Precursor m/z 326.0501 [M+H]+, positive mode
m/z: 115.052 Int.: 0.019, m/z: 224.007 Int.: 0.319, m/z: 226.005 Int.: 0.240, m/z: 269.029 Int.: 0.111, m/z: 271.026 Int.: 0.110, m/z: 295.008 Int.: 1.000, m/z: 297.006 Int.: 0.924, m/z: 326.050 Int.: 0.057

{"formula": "C13H16BrN3O2", "precursor_ion": "C13H17BrN3O2+", "fragments": "295.008 C12H12BrN2O2+, 269.029 C11H14BrN2O+, 224.007 C10H11BrN+", "groups": "amide, imide, tertiary amine, urea, benzene ring, aryl bromide", "smiles": "CNC(=O)NC(=O)CN1CCc2cc(Br)ccc2C1", "instrument": "Bruker timsTOF Pro 2", "collision_energy": "20 eV", "ccs": "168.9"}
